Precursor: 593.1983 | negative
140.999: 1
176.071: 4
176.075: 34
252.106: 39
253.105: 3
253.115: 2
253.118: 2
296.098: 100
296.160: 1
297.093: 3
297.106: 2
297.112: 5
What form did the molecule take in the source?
[2M-H]-
Identify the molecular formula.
C14H19NO4S
Proposed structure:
CC1CC(C)CN(S(=O)(=O)c2cccc(C(=O)O)c2)C1
Instrument:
Bruker timsTOF Pro 2
Energy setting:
40 eV
Collision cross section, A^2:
232.4
